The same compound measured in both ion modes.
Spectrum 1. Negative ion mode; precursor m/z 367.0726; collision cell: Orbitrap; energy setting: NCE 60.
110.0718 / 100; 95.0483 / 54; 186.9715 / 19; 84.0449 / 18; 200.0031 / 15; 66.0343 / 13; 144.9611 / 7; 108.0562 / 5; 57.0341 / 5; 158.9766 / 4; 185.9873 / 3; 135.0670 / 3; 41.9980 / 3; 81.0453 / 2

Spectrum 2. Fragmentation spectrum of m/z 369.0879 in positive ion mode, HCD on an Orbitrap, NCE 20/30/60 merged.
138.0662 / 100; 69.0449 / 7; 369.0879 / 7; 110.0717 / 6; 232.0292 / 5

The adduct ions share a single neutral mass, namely 368.0799 from 367.0726 as [M-H]-; 368.0806 from 369.0879 as [M+H]+.
{"formula": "C16H18Cl2N4O2", "fragments": "from the [M+H]+ precursor, 232.0292 C10H12Cl2NO+; 138.0662 C6H8N3O+; 110.0717 C5H8N3+; 69.0449 C3H5N2+", "smiles": "Cc1cc(NC(=O)N2CCOC(c3ccc(Cl)c(Cl)c3)C2)n(C)n1"}
